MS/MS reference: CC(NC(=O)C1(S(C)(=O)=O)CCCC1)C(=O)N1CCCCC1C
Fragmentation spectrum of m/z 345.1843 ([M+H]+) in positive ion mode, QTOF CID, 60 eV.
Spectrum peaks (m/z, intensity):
peaks <- data.frame(mzs = c(65.0393, 67.0547, 83.0862, 85.0652, 95.0499, 98.0974, 100.1130, 147.0476),
  intensities = c(0.024, 0.224, 0.050, 1.000, 0.172, 0.032, 0.286, 0.021))
CCS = 178.0
